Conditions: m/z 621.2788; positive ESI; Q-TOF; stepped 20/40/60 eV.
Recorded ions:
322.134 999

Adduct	[2M+Na]+
Neutral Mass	299.1445
Formula	C14H19F2N3O2
